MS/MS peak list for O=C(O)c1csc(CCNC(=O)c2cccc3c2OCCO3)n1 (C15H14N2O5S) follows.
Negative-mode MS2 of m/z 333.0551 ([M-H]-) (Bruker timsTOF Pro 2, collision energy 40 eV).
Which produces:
109.0296 | 0.12 (C6H5O2-)
135.0455 | 0.10 (C8H7O2-)
152.0351 | 0.29 (C7H6NO3-)
160.0407 | 0.05 (C9H6NO2-)
174.0193 | 0.13
175.0510 | 0.09
176.0357 | 0.04 (C9H6NO3-)
178.0510 | 0.30 (C9H8NO3-)
202.0513 | 1.00
215.9997 | 0.21
243.0233 | 0.25 (C12H7N2O2S-)
244.0313 | 0.31
CCS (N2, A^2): 175.4
